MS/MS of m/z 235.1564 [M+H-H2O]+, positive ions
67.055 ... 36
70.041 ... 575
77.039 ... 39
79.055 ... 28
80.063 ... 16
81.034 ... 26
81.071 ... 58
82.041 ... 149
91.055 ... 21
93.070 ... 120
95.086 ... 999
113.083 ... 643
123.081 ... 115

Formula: C12H20N4O2
Smiles: CN(Cc1nnc[nH]1)C(=O)CC1(O)CCCCC1
Name: 2-(1-hydroxycyclohexyl)-N-methyl-N-[(4H-1,2,4-triazol-3-yl)methyl]acetamide
Instrument: Bruker timsTOF Pro 2
Collision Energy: 40 eV
